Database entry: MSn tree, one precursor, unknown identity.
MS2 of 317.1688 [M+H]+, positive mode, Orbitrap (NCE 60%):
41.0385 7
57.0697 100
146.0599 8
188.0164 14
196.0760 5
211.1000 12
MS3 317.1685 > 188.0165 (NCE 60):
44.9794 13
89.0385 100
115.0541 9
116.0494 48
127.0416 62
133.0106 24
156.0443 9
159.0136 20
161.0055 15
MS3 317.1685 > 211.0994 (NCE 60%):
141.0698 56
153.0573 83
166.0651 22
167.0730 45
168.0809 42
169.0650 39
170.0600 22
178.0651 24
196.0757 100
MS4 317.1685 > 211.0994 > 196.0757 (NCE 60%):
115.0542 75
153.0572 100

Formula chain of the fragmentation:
C18H25N2OS+ -(C8H19N)-> C10H6NOS+
Formula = C18H24N2OS
Smiles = S=C(N)C(C#N)=Cc1cc(C(C)(C)C)c(O)c(C(C)(C)C)c1
Name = Tyrphostin AG 879
